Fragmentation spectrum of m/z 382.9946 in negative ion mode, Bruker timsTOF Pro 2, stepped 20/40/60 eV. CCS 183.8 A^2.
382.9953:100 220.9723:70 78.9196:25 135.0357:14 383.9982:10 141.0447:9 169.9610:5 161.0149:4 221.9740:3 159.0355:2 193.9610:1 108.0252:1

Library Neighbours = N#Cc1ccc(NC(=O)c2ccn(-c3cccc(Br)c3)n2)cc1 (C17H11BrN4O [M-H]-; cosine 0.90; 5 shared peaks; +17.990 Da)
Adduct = [M-H]-
Formula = C17H10BrFN4O
Groups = amide, nitrile, benzene ring, pyrazole, aryl fluoride, aryl bromide
Smiles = N#Cc1cc(F)ccc1NC(=O)c1cnn(-c2cccc(Br)c2)c1
